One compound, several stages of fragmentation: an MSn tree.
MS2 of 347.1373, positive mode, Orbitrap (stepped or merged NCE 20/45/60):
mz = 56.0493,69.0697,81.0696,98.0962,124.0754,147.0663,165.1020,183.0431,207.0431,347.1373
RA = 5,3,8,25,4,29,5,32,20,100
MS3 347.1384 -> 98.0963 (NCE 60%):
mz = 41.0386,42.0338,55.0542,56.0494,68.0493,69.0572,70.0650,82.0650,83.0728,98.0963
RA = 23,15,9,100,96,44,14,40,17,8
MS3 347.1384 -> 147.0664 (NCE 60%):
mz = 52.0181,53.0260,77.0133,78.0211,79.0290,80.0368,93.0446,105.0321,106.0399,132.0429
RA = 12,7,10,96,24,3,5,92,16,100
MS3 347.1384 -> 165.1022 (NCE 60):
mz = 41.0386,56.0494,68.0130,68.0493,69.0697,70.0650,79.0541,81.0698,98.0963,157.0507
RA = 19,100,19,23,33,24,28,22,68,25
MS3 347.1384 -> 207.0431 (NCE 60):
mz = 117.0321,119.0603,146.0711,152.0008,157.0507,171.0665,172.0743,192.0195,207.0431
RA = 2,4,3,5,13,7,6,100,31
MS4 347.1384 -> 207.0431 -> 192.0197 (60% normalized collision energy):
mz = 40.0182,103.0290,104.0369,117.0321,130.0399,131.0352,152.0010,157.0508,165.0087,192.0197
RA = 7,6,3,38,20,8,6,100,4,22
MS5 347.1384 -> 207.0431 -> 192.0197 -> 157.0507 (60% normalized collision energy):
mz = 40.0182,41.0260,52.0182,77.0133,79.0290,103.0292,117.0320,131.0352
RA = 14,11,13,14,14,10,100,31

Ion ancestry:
C16H20ClN6O+ -(C10H8ClN5O)-> C6H12N+
C16H20ClN6O+ -(C9H13ClN2O)-> C7H7N4+
C16H20ClN6O+ -(C7H7ClN4)-> C9H13N2O+
C16H20ClN6O+ -(C7H12N2O)-> C9H8ClN4+ -(CH3)-> C8H5ClN4+ -(Cl)-> C8H5N4+
adduct: [M+H]+
formula: C16H19ClN6O
smiles: C1(N(C)c2nc(Cl)nc3[nH]ccc23)CN(C(=O)CC#N)CCC1C
